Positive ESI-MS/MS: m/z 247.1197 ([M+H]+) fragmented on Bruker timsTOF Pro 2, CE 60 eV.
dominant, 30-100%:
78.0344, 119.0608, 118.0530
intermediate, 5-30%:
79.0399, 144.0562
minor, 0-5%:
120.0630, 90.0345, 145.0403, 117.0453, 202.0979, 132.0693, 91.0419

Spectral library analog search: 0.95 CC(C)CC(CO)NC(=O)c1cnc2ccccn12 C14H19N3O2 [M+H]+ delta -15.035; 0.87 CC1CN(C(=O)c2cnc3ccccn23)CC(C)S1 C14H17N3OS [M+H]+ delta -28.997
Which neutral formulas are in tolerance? C12H14N4O2 (+3.0 ppm), C9H18ClF3N2 (+5.5 ppm), C7H14F4N4O (+8.3 ppm), C11H18O6 (+8.5 ppm); 11 CHNOPSFCl formulas within 10 ppm
What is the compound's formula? C12H14N4O2
Top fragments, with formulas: 145.0403 C8H5N2O+, 144.0562 C8H6N3+, 119.0608 C7H7N2+, 118.0530 C7H6N2+
Resolved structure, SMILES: C(C)C(NC(=O)c1cnc2ccccn12)C(N)=O
Which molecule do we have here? (2R)-2-({imidazo[1,2-a]pyridin-3-yl}formamido)butanamide
